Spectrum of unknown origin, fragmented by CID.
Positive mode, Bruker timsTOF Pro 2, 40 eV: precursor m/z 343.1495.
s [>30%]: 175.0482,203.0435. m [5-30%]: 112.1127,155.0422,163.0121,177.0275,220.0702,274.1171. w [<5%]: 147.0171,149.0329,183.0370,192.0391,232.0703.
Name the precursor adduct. [M+H]+. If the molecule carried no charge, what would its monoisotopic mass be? 342.1416. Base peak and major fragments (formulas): 274.1171 C12H15F3N3O+, 220.0702 C8H9F3N3O+, 203.0435 C8H6F3N2O+, 175.0482 C7H6F3N2+, 163.0121 C5H2F3N2O+. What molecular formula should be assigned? C14H17F3N6O. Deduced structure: CC(NC(=O)c1cc(C(F)(F)F)nn1C1CC1)C(C)n1cncn1.
